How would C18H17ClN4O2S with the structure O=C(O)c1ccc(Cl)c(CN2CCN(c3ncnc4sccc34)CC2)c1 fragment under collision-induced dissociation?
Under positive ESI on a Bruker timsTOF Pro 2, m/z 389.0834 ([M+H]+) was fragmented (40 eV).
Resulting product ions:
SHORT: 135.002 151.033 164.028 176.028 218.062 219.070
MEDIUM: 137.018 152.028 153.011 165.036 169.006 204.060 389.085
TALL: 178.044
Ion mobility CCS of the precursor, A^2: 188.8
